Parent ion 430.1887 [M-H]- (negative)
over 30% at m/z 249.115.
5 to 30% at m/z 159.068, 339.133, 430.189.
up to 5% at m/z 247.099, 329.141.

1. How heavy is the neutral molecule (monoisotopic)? 431.1957
2. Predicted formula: C24H25N5O3
3. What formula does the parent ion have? C24H24N5O3-
4. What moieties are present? amide, methoxy, benzene ring, pyrimidine
5. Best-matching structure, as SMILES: COCCNC(=O)Cc1c(C)n(Cc2ccccc2)c2nc(-c3ccccc3)nn2c1=O
6. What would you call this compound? 2-{4-BENZYL-5-METHYL-7-OXO-2-PHENYL-4H,7H-[1,2,4]TRIAZOLO[1,5-A]PYRIMIDIN-6-YL}-N-(2-METHOXYETHYL)ACETAMIDE
7. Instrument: Orbitrap ID-X
8. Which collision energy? NCE 20%
